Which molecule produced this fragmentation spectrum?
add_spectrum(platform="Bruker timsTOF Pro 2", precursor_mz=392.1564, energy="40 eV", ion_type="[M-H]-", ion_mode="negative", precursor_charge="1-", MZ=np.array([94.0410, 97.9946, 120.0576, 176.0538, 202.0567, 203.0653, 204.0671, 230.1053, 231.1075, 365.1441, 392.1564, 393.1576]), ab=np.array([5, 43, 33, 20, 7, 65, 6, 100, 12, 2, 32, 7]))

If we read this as [M-H]-, the neutral should be 392.1564 + 1.0073 = 393.1637 Da.
102 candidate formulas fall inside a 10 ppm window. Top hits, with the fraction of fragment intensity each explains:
C18H24FN5O2S +0.5 ppm, 98%
C19H28N3O2PS -0.8 ppm, 98%
C16H26F2N3O4P +2.0 ppm, 98%
C21H23N5OS +3.4 ppm, 98%
C16H29FN3O3PS -3.7 ppm, 98%
Candidate C21H23N5OS preferred (+3.4 ppm, RDBE 13); candidates such as C18H24FN5O2S achieve the same coverage only with more heteroatom kinds.
Fragment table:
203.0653 C11H11N2S-, loss of C10H11N3O
202.0567 C11H10N2S-, loss of C10H12N3O
176.0538 C10H10NS-, loss of C11H12N4O
120.0576 C6H6N3-, loss of C15H16N2OS
97.9946 C3H2N2S-, loss of C18H20N3O
94.0410 C4H4N3-, loss of C17H18N2OS
Solution: N-{5-[(2-methylphenyl)methyl]-1,3-thiazol-2-yl}-1-(pyrazin-2-yl)piperidine-3-carboxamide (C21H23N5OS), SMILES Cc1ccccc1Cc1cnc(NC(=O)C2CCCN(c3cnccn3)C2)s1.
